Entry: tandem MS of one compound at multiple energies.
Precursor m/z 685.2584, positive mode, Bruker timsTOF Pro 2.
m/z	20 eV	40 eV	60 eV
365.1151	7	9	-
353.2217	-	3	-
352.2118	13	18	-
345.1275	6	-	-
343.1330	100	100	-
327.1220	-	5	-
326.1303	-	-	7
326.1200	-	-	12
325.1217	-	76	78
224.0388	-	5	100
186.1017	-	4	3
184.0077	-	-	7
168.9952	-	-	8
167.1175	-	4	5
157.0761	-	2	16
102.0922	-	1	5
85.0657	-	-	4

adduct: [2M+H]+
fragments: 325.1217 C15H21N2O4S+; 224.0388 C10H10NO3S+
formula: C15H22N2O5S
smiles: C=CCNS(=O)(=O)c1cccc(C(=O)NCC(C)(CO)CO)c1
